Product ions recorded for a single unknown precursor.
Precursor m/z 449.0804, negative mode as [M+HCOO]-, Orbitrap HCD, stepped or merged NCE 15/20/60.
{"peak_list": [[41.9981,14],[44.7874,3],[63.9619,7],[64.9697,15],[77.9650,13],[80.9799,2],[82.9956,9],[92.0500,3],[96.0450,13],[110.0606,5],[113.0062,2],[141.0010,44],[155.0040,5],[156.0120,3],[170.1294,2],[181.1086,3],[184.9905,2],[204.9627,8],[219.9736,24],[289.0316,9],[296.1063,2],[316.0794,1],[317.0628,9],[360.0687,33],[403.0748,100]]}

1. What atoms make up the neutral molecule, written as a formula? C14H20N4O6S2
2. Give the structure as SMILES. COC(=O)c1csc(S(=O)(=O)N2CCN(C(C)C(=O)NC(N)=O)CC2)c1
